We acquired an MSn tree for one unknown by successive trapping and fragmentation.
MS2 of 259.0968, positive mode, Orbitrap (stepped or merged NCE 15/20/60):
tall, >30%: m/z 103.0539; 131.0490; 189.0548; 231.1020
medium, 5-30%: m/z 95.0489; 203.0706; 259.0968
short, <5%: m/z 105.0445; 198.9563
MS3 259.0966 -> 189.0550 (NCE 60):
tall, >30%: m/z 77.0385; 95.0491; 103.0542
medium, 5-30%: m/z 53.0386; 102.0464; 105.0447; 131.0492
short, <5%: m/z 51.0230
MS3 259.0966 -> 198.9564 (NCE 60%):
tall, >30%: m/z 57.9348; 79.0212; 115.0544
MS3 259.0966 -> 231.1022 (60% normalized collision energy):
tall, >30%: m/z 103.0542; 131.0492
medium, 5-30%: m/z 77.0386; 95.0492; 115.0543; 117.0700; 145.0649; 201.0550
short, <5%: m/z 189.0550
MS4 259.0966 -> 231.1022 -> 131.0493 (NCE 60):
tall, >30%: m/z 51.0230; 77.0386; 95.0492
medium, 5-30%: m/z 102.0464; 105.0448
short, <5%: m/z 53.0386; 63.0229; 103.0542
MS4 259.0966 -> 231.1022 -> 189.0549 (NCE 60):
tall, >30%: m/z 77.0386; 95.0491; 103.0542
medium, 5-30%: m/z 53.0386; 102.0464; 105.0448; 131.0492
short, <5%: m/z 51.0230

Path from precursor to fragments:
C15H15O4+ -(CO)-> C14H15O3+ -(C5H8O2)-> C9H7O+
C15H15O4+ -(CO)-> C14H15O3+ -(C3H6)-> C11H9O3+
{"adduct": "[M+H]+", "formula": "C15H14O4", "class": "Phenylpropanoids and polyketides > Coumarins and derivatives", "smiles": "COc1ccc2ccc(=O)oc2c1C(C=O)=C(C)C", "name": "Murralongin", "main_genus": "Murraya"}
